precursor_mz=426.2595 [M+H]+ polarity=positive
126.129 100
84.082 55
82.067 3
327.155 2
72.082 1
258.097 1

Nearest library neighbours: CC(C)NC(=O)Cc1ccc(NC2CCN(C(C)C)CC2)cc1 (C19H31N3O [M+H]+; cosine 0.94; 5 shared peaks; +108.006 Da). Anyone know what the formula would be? C20H30F3N7. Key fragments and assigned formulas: 126.129 C8H16N+; 84.082 C5H10N+; 82.067 C5H8N+. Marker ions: 84.082 = tetrahydropyridinium (piperidine type). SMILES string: Cc1c(N2CCN(C3CCN(C(C)C)CC3)CC2)nn2c(C(F)(F)F)nnc2c1C. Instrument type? Bruker timsTOF Pro 2. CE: 60 eV. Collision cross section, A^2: 196.1.
